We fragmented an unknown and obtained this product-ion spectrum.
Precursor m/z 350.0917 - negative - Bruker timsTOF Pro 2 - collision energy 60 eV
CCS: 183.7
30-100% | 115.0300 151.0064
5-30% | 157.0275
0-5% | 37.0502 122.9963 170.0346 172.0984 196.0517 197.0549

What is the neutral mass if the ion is [M-H]-? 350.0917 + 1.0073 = 351.0990 Da.
Taking C16H18ClN3O4 from the 93 candidates at 10 ppm (+1.1 ppm error, RDBE 9).
Interpreting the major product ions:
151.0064 C7H4ClN2-, loss of C9H13NO4
115.0300 C7H3N2-, loss of C9H14ClNO4
Proposed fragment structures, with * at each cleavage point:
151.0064 *c1cnn2cccc(Cl)c12
115.0300 *c1cccn2ncc(*)c12
What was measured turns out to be O=C(O)CCN(CC1CCCO1)C(=O)c1cnn2cccc(Cl)c12, i.e. C16H18ClN3O4.
